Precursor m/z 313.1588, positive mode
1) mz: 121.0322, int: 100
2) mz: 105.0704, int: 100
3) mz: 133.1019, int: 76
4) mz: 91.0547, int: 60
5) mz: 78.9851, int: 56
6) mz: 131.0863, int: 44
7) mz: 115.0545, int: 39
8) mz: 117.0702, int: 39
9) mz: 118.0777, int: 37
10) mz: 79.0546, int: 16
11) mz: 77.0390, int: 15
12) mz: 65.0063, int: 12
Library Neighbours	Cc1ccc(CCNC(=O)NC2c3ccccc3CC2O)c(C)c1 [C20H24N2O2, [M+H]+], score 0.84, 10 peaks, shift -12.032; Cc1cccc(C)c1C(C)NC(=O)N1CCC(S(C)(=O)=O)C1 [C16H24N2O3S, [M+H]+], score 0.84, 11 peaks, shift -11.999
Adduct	[M+H]+
Neutral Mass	312.1508
Candidate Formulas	C15H24N2O3S (+2.4 ppm), C20H21FO2 (-3.3 ppm), C14H29ClO3S (-3.4 ppm), C14H27Cl2FN2 (-6.4 ppm), C15H21FN2O4 (+9.6 ppm); 34 CHNOPSFCl formulas within 10 ppm
Formula	C15H24N2O3S
Precursor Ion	C15H25N2O3S+
Smiles	Cc1cc(C)cc(CCNC(=O)NCCCS(C)(=O)=O)c1
Instrument	Bruker timsTOF Pro 2
Collision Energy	60 eV
Ccs	168.4
